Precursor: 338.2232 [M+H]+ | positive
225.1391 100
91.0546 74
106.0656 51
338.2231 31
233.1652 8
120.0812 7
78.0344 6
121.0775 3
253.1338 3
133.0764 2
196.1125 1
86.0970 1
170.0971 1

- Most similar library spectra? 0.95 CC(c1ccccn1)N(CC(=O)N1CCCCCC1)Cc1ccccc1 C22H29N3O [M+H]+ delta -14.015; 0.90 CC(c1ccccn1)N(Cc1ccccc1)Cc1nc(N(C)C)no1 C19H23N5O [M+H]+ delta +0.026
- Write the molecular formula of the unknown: C21H27N3O
- Are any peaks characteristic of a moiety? 91.0546 = benzyl/tropylium
- Resolved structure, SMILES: c1cccc(CN(CC(=O)NC2CCCC2)C(C)c2ccccn2)c1
- Name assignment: 2-{benzyl[1-(pyridin-2-yl)ethyl]amino}-N-cyclopentylacetamide
- MS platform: Bruker timsTOF Pro 2
- Collision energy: 20/40/60 eV combined
- CCS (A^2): 184.9
